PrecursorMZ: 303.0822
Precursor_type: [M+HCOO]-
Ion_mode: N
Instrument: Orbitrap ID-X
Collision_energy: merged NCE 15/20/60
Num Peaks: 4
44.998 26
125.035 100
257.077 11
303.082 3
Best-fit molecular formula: C10H14N2O6. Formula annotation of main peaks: 257.077 C10H13N2O6-; 125.035 C5H5N2O2-. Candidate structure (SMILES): Cn1c(=O)ccn(C2OC(CO)C(O)C2O)c1=O. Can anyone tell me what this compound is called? 3-Methyluridine.
